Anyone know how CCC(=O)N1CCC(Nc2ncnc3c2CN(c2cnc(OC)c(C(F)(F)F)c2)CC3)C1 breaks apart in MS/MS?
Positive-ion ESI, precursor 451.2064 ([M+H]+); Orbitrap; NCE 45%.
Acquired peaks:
{"mzs": [247.1557,229.1452,220.1449,192.1133,191.1293,174.1028,164.1185,162.1028,148.0871,147.0918,126.0914,124.0870,123.0792,122.0714,70.0652,68.0495], "intensities": [100,4,4,2,37,68,2,4,4,7,6,60,3,11,14,13], "assignment": ["C13H19N4O+","C13H17N4+","","","C10H15N4+","C10H12N3+","C9H14N3+","C9H12N3+","C8H10N3+","C9H11N2+","C7H12NO+","","","C6H8N3+","C4H8N+","C4H6N+"]}
